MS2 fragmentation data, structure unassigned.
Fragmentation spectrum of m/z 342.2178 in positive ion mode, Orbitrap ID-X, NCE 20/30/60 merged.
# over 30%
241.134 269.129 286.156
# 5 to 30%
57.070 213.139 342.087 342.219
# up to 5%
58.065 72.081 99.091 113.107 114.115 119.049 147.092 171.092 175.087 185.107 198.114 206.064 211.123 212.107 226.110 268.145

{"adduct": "[M+H]+", "formula": "C20H27N3O2", "smiles": "Cc1cc2c(cc1C)N(CC(=O)NC(C)(C)C)C(=O)C1CCCC1=N2"}
